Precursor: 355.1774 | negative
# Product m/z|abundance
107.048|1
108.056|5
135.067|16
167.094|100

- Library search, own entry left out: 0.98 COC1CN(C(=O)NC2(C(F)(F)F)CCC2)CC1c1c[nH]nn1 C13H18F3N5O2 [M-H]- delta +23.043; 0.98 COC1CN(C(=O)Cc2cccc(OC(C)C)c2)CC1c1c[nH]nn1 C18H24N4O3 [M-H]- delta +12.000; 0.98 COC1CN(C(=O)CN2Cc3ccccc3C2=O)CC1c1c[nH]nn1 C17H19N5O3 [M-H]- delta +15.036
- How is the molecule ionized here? [M-H]-
- Formula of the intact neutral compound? C19H24N4O3
- Proposed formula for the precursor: C19H23N4O3-
- Fragment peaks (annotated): 167.094 C7H11N4O-; 135.067 C6H7N4-; 108.056 C5H6N3-
- Structure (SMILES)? CC=CCOc1cccc(CC(=O)N2CC(OC)C(c3c[nH]nn3)C2)c1
- Instrument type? Bruker timsTOF Pro 2
- Collision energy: 40 eV
- CCS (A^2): 187.5
